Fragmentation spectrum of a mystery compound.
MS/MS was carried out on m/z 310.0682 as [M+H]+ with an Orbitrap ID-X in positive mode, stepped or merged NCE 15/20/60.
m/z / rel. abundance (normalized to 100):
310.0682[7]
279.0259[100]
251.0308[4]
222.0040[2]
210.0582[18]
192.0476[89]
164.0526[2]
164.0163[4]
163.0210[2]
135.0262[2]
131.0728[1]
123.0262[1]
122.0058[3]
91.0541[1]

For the [M+H]+ case the neutral comes to 310.0682 - 1.0073 = 309.0609 Da.
The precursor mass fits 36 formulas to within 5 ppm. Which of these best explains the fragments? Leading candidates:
C7H14F3N3O5S +1.0 ppm, 88%
C13H15N3O2S2 +1.1 ppm, 100%
C12H17ClFNO3S +2.4 ppm, 58%
Selected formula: C13H15N3O2S2 (error +1.1 ppm, RDBE 8).
Here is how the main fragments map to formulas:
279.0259 C12H11N2O2S2+, loss of methylamine (CH5N)
251.0308 C11H11N2OS2+, loss of C2H5NO
Final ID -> CNC(=O)CSc1nc2sc3c(c2c(=O)[nH]1)CCCC3 | C13H15N3O2S2
